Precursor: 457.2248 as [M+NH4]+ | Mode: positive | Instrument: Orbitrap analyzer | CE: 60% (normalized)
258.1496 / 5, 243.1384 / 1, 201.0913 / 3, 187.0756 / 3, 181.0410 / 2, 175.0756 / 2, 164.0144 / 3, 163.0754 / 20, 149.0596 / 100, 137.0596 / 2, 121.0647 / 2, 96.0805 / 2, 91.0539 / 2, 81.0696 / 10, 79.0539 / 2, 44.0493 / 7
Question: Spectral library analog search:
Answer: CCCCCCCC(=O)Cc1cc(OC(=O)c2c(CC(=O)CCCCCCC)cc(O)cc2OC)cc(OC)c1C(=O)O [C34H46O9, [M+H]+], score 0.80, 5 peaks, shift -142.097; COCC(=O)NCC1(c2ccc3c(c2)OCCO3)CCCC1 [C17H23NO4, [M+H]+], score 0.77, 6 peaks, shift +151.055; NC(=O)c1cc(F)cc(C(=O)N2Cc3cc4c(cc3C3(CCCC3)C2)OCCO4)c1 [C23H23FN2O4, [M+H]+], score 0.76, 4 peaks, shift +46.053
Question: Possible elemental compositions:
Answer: C15H28F2N7O4P (+0.3 ppm), C24H26FN3O4 (+0.5 ppm), C25H30NO4P (-0.6 ppm), C14H27F2N9O3S (-3.6 ppm), C24H29N3O3S (-4.5 ppm); 74 CHNOPSFCl formulas within 5 ppm
Question: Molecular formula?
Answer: C24H26FN3O4
Question: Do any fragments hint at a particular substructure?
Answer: 91.0539 = benzyl/tropylium
Question: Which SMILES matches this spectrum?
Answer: c1(NC(=O)N2CC3(CCCC3)c3cc4c(cc3C2C)OCCO4)ccc(F)c(C(N)=O)c1
